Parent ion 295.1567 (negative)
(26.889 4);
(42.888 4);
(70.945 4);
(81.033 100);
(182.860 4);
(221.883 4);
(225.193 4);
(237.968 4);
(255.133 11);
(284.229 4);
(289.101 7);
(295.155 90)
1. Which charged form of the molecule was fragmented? [M-H]-
2. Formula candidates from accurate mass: C9H22ClFN8 (-0.1 ppm), C17H20N4O (+0.9 ppm), C14H29FOS2 (-1.4 ppm), C16H25ClN2O (-5.3 ppm); 19 CHNOPSFCl formulas within 10 ppm
3. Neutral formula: C17H20N4O
4. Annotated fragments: 81.033 C5H5O-
5. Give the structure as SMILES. CC1(NC(=O)C2CCc3nncn3C2)Cc2ccccc2C1
6. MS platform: Bruker timsTOF Pro 2
7. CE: stepped 20/40/60 eV
8. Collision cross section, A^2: 198.7
